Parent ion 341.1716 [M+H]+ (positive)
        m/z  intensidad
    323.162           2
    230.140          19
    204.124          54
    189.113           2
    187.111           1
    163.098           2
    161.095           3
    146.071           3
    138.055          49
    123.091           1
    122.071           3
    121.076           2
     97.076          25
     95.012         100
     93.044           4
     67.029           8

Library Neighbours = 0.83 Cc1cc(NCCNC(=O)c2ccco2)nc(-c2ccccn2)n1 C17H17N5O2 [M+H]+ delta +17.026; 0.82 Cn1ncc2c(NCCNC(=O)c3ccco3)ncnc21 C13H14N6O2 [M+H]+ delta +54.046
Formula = C17H20N6O2
Precursor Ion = C17H21N6O2+
Fragments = 230.140 C12H16N5+; 204.124 C10H14N5+; 138.055 C7H8NO2+; 97.076 C5H9N2+; 95.012 C5H3O2+
Groups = amide, furan, pyrazole, pyrimidine
Smiles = Cc1cc(C)n(-c2cc(NCCNC(=O)c3ccco3)nc(C)n2)n1
Instrument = Orbitrap ID-X
Collision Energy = 60% (normalized)
